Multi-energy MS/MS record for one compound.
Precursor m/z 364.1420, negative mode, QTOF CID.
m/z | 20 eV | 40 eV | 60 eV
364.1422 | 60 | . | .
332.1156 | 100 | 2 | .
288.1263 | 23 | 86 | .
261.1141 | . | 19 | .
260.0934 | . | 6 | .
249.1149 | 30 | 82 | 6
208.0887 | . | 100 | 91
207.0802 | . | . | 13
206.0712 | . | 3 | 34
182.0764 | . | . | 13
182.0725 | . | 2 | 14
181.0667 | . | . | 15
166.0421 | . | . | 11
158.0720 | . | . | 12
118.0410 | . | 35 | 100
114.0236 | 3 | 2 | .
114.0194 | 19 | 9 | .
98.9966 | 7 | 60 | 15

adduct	[M-H]-
formula	C19H19N5O3
smiles	COC(=O)CNC(=O)c1cc(C2CC2)nc2c1c(C)nn2-c1ccccn1
